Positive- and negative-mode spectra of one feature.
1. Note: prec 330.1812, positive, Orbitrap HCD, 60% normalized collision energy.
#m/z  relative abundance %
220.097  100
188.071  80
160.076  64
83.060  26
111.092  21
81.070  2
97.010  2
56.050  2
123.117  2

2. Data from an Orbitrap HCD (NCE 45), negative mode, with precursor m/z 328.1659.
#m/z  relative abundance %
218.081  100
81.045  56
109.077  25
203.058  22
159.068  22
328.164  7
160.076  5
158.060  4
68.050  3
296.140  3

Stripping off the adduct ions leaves 329.1739 from 330.1812 as [M+H]+, 329.1732 from 328.1659 as [M-H]-.
FORMULA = C18H23N3O3
FRAGMENTS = from the [M-H]- precursor, 218.081 C12H12NO3-, 203.058 C11H9NO3-, 159.068 C10H9NO-, 109.077 C6H9N2-, 81.045 C4H5N2-
SMILES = CCn1cc(C2C(C(=O)OC)=C(C)NC3=C2C(=O)CCC3)c(C)n1
